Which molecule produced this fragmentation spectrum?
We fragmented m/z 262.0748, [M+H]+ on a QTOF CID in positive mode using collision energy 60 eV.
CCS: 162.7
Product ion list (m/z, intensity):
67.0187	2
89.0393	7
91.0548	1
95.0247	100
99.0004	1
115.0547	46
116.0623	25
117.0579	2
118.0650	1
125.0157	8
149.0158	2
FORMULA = C13H12ClN3O
SMILES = c1c[nH]nc1C(=O)NC1CC1c1cccc(Cl)c1
